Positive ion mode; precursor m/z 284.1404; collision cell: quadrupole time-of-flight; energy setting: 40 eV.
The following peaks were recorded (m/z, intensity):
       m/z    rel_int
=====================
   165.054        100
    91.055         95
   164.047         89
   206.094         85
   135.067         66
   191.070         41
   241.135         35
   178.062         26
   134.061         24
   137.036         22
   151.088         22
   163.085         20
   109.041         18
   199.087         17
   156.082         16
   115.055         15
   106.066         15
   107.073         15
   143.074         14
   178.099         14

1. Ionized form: [M+H]+
2. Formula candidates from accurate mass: C16H17N3O2 (+3.7 ppm), C11H18ClN7 (+6.7 ppm), C13H21N3O2S (-8.2 ppm); 21 CHNOPSFCl formulas within 10 ppm
3. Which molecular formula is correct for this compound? C16H17N3O2
4. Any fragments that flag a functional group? 91.055 = benzyl/tropylium
5. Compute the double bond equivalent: 10
6. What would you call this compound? 1-methyl-4-phenyl-6-(prop-2-en-1-yl)-1H,2H,3H,4H,5H,6H,7H-pyrrolo[3,4-d]pyrimidine-2,5-dione
7. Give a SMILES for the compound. C1(=O)NC(c2ccccc2)C2=C(CN(CC=C)C2=O)N1C
